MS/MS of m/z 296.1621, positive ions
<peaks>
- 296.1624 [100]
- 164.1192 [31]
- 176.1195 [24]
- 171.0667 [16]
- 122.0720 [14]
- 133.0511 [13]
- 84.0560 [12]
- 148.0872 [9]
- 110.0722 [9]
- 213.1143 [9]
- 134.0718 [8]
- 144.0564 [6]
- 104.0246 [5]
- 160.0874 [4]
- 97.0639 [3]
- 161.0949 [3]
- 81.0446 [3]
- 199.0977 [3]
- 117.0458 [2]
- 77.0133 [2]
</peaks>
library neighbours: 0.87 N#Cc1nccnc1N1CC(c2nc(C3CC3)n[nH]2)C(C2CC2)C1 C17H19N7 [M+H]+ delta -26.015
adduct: [M+H]+
candidate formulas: C15H17N7 (+0.9 ppm), C7H18F5N7 (+1.5 ppm), C9H19F2N7O2 (-6.8 ppm); 20 CHNOPSFCl formulas within 10 ppm
formula: C15H17N7
precursor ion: C15H18N7+
smiles: Cc1n[nH]c(C2CN(c3ccnc(C#N)n3)CC2C2CC2)n1
instrument: Bruker timsTOF Pro 2
collision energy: 20/40/60 eV combined
ccs: 167.8
